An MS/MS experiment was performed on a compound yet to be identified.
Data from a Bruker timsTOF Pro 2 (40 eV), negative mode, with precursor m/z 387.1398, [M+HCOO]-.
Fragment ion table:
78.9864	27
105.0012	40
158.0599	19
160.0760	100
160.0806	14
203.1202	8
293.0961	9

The [M+HCOO]- assignment implies a neutral mass of 387.1398 - 44.9982 = 342.1416 Da.
My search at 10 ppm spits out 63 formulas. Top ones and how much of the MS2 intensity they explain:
C16H23FN2O3S +0.7 ppm, 100%
C9H23FN8OS2 -1.3 ppm, 100%
C12H22N8S2 +2.1 ppm, 100%
C19H22N2O2S +4.1 ppm, 100%
C16H26N2O2S2 -5.8 ppm, 100%
Tied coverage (C16H23FN2O3S / C12H22N8S2). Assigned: C16H23FN2O3S | +0.7 ppm | RDBE 6
Major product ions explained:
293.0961 C14H17N2O3S-, loss of C3H7FO2
160.0760 C10H10NO-, loss of C7H14FNO4S
158.0599 C10H8NO-, loss of C7H16FNO4S
105.0012 C3H5O2S-, loss of C14H19FN2O3
78.9864 CH3O2S-, loss of C16H21FN2O3
Substructures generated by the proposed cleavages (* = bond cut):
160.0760 *NC(=O)C(C)Cc1ccccc1*
158.0599 *NC(=O)C(C)Cc1ccccc1*
Conclusion: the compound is CC(Cc1ccccc1F)C(=O)NCCN1CCS(=O)(=O)CC1, formula C16H23FN2O3S.
